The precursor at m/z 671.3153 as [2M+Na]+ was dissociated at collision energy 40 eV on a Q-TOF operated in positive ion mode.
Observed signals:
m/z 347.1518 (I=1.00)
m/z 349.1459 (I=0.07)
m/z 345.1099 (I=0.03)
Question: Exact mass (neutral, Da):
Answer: 324.1620
Question: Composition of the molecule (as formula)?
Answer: C15H24N4O2S
